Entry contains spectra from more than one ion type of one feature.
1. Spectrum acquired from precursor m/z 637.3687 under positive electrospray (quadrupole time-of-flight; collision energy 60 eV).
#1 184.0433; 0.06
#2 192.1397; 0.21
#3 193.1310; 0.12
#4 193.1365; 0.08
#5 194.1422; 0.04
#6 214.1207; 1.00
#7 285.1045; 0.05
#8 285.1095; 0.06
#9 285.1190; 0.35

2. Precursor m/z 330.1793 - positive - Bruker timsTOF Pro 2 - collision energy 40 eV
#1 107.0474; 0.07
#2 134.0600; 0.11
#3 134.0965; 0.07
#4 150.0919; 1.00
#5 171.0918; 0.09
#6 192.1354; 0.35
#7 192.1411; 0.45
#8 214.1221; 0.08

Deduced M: 307.1897 from 637.3687 as [2M+Na]+; 307.1901 from 330.1793 as [M+Na]+.
1. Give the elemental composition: C16H25N3O3
2. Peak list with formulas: from the [2M+Na]+ precursor, 214.1207 C12H17NNaO+, 192.1397 C12H18NO+
3. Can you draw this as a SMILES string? CCCOc1cc(C)ccc1NC(C)C(=O)NC(=O)NCC
